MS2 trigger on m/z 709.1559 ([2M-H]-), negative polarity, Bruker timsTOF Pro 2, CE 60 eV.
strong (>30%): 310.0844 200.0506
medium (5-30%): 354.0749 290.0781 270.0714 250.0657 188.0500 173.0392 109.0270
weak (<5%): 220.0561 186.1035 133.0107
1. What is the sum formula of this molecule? C12H16F3N3O4S
2. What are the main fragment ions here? 310.0844 C11H15F3N3O2S-; 270.0714 C11H13FN3O2S-; 188.0500 C6H10N3O2S-; 133.0107 C5H3F2O2-; 109.0270 C4H4F3-
3. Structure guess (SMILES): Cc1nn(C)c(C)c1S(=O)(=O)N1CC(C(=O)O)C(C(F)(F)F)C1
4. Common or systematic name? (3S,4S)-4-(trifluoromethyl)-1-[(1,3,5-trimethyl-1H-pyrazol-4-yl)sulfonyl]pyrrolidine-3-carboxylic acid
